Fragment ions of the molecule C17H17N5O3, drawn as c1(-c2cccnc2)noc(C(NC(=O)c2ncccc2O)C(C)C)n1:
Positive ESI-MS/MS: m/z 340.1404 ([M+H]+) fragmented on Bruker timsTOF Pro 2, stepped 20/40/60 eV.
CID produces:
# +++ above 30% of base peak
94.0295	105.0454	148.0513	193.0978	219.1246	340.1411
# ++ 5-30%
72.0811	120.0566	121.0405	122.0247	162.1285	175.0871	202.0982
# + below 5%
78.0341	94.0658	103.0300	131.0247	165.0661	176.0772	245.1033
Ion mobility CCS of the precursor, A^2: 192.9
